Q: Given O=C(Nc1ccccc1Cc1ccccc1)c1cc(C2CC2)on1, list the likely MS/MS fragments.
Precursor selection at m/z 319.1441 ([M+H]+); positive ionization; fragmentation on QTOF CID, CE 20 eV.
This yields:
major: 91.055
moderate: 319.145; 241.098; 120.045
minor: 301.134; 213.103; 211.091; 210.092; 132.045
